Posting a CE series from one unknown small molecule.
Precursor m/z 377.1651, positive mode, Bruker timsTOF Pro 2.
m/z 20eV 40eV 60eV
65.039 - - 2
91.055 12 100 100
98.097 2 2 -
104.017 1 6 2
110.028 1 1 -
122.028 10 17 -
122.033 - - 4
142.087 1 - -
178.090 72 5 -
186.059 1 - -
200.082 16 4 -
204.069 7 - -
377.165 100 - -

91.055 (C7H7+) becomes the base peak at high energy, while 377.165 (C18H25N4O3S+) holds that role at low energy.
ADDUCT: [M+H]+
FRAGMENTS: 200.082 C11H10N3O+, 178.090 C7H16NO2S+, 122.028 C3H8NO2S+, 91.055 C7H7+
FORMULA: C18H24N4O3S
SMILES: CC1(C)CCN(C(=O)Nc2cnn(Cc3ccccc3)c2)CCS1(=O)=O
